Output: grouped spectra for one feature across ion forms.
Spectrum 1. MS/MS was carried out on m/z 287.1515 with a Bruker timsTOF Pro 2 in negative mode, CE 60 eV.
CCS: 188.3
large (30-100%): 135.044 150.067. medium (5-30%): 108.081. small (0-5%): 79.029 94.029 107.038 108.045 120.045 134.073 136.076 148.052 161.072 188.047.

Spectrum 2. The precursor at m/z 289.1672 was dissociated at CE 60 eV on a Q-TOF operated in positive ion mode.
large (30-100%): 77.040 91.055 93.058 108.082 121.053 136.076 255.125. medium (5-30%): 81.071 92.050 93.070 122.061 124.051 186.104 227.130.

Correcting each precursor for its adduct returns 288.1588 from 287.1515 as [M-H]-, 288.1599 from 289.1672 as [M+H]+.
1. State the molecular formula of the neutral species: C15H20N4O2
2. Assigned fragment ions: from the [M+H]+ precursor, 255.125 C14H15N4O+; 136.076 C8H10NO+; 122.061 C7H8NO+; 108.082 C7H10N+; 93.058 C6H7N+
3. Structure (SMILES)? CCc1n[nH]c(NC(=O)c2cc(O)nc(C(C)C)c2)c1C
4. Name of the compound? N-(3-ethyl-4-methyl-1H-pyrazol-5-yl)-2-hydroxy-6-(propan-2-yl)pyridine-4-carboxamide
